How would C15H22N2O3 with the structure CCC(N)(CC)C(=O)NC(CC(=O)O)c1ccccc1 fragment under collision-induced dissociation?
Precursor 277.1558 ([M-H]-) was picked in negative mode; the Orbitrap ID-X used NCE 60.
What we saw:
41.9980;1.00
44.0138;0.11
59.0132;0.17
112.0765;0.14
129.1028;0.61
